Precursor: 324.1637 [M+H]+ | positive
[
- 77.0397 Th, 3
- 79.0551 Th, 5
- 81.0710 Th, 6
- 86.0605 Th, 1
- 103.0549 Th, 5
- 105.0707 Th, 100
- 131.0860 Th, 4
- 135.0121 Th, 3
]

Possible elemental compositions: C17H23ClFN3 (-0.1 ppm), C12H20F3N5O2 (-1.5 ppm), C17H25NO3S (+2.8 ppm), C14H24ClF2N3O (-3.6 ppm); 25 CHNOPSFCl formulas within 10 ppm. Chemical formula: C17H25NO3S. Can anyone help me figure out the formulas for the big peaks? 131.0860 C10H11+; 105.0707 C8H9+; 103.0549 C8H7+; 81.0710 C6H9+; 79.0551 C6H7+; 77.0397 C6H5+. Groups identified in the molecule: amide, sulfone, benzene ring. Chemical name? 2-methanesulfonyl-N-{[1-(3-methylphenyl)cyclopentyl]methyl}propanamide. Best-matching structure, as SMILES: Cc1cccc(C2(CNC(=O)C(C)S(C)(=O)=O)CCCC2)c1. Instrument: Bruker timsTOF Pro 2. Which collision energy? 40 eV. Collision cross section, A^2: 174.3.
